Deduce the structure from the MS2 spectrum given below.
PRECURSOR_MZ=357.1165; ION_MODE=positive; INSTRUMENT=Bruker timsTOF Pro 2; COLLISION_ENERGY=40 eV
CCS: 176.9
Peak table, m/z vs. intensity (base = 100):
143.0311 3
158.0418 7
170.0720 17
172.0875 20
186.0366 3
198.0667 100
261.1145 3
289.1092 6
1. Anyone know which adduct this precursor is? [M+H]+
2. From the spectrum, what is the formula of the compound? C18H14F2N4O2
3. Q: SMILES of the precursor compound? c1c(NC(=O)c2ccc(Nc3ncccn3)cc2)cccc1OC(F)F
